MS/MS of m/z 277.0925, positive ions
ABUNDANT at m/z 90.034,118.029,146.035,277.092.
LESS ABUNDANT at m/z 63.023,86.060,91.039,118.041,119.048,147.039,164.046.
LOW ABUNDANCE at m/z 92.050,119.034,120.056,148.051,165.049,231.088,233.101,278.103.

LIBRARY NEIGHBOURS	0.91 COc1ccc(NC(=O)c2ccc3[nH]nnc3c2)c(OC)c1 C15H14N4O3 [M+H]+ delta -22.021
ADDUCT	[M+H]+
FORMULA	C12H12N4O4
RDBE	9
SMILES	O=C(O)C1COCCN1C(=O)c1ccc2[nH]nnc2c1
INSTRUMENT	Bruker timsTOF Pro 2
COLLISION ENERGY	20/40/60 eV combined
CCS	167.4
